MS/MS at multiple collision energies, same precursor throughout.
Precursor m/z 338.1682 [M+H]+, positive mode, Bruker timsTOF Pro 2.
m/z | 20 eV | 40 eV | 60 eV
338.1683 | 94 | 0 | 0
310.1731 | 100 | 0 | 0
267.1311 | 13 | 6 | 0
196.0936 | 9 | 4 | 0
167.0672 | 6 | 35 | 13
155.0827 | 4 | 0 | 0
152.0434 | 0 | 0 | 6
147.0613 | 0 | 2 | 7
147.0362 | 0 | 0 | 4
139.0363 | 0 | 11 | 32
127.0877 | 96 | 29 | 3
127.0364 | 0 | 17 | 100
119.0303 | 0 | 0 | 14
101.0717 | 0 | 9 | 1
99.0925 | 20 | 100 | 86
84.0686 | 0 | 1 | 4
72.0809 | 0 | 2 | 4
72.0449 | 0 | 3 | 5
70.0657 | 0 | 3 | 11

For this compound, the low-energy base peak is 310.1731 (C16H22F2N3O+) and the high-energy base peak is 127.0364 (C7H5F2+).
1. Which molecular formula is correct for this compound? C17H21F2N3O2
2. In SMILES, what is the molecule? CN1CCN(CC(=O)NCC2(c3ccc(F)cc3F)CC2)CC1=O
